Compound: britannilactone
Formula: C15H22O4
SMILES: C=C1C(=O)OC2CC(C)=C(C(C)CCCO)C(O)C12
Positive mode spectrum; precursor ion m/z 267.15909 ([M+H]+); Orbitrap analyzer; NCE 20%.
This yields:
69.06972: 10
85.06467: 32
143.08559: 18
161.05991: 16
163.07555: 8
175.07573: 28
185.13277: 100
189.09137: 31
203.14340: 42
213.12799: 11
231.13853: 36
249.14903: 24
